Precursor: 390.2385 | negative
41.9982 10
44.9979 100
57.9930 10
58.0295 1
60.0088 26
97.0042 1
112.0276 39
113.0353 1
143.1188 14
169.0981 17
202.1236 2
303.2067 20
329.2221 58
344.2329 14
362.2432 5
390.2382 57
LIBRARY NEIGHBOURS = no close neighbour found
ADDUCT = [M-H]-
CANDIDATE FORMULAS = C22H34FN3S (+0.1 ppm), C14H30FN9O3 (+0.5 ppm), C19H32F3N3O2 (+2.8 ppm), C21H33N3O4 (-3.4 ppm); 16 CHNOPSFCl formulas within 5 ppm
FORMULA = C21H33N3O4
FRAGMENTS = 329.2221 C20H29N2O2-, 112.0276 C4H4N2O2-, 44.9979 CHO2-
SMILES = CNC(=O)C(NC(=O)C(CCCc1ccccc1)C(C)N(O)C=O)C(C)(C)C
INSTRUMENT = Orbitrap ID-X, MSn scans merged into one pseudo-MS2
COLLISION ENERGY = merged NCE 15/20/40/60
